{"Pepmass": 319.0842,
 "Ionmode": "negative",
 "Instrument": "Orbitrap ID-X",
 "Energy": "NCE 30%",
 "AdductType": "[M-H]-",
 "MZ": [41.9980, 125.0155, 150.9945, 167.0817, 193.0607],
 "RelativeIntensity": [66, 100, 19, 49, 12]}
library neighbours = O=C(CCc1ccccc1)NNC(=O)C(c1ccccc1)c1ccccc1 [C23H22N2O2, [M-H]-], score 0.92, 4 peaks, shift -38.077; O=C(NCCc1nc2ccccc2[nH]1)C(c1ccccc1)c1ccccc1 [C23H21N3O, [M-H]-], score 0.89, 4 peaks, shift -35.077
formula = C16H17ClN2O3
fragments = 193.0607 C9H9N2O3-, 167.0817 C8H11N2O2-, 150.9945 C8H4ClO-, 125.0155 C7H6Cl-, 41.9980 CNO-
diagnostic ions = 41.9980 = cyanate
smiles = O=C(Cc1ccc(Cl)cc1)NCCCNC(=O)c1ccco1
